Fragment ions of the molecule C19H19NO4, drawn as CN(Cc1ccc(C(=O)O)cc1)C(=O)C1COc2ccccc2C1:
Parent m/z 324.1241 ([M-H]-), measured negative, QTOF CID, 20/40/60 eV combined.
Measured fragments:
**Weak (below 5%)** 146.0600, 158.0606, 174.0930
**Medium (5-30%)** 160.0766
**Strong (above 30% of base peak)** 133.0656, 190.0872, 280.1340, 324.1234
Ion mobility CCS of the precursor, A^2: 201.9
